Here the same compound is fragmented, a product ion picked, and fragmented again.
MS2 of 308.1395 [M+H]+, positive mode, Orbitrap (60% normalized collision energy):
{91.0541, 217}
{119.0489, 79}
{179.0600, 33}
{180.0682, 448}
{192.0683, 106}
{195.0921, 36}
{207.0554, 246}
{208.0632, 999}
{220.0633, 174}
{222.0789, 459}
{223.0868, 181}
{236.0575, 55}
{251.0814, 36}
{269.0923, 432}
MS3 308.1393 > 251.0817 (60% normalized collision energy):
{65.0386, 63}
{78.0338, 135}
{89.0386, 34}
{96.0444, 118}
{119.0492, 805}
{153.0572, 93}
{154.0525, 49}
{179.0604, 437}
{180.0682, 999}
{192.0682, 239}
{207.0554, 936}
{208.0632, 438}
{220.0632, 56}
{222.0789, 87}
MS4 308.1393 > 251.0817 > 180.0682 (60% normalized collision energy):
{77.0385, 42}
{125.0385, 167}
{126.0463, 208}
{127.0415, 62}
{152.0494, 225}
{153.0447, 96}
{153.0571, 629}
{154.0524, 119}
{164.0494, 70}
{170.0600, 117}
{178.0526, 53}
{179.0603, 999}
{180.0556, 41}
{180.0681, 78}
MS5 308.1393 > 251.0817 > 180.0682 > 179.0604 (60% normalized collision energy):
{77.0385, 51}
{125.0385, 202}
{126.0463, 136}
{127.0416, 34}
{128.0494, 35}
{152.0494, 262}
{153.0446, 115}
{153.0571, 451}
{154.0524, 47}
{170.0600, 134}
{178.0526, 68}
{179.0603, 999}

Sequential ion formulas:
C18H18N3O2+ -(C3H7N)-> C15H11N2O2+ -(C3H3O2)-> C12H8N2+ -(H)-> C12H7N2+
{"formula": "C18H17N3O2", "smiles": "COc1ccc(-c2c(C(=O)NC3CC3)nc3ccccn23)cc1"}
